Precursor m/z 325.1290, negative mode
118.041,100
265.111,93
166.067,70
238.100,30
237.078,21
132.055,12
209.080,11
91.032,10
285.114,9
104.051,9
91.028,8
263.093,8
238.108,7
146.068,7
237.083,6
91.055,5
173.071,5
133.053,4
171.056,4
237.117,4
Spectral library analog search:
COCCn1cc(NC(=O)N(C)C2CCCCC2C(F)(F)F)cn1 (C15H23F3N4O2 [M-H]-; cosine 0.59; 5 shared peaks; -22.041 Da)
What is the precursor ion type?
[M-H]-
Possible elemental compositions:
C7H19ClF4N8 (+1.7 ppm), C15H17F3N4O (+2.5 ppm), C17H23FO3S (+3.3 ppm), C12H18N6O5 (+7.4 ppm), C14H19FN4O4 (-8.5 ppm); 46 CHNOPSFCl formulas within 10 ppm
Deduce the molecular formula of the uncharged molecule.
C15H17F3N4O
Write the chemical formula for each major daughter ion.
285.114 C15H14FN4O-; 265.111 C15H13N4O-; 238.100 C14H12N3O-; 166.067 C9H9FNO-; 132.055 C7H6N3-; 118.041 C6H4N3-; 104.051 C7H6N-; 91.055 C7H7-
Deduced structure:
O=C(NCc1nnc2ccccn12)C1CCCCC1C(F)(F)F
Instrument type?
Bruker timsTOF Pro 2
Energy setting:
40 eV
Collision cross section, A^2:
169.7
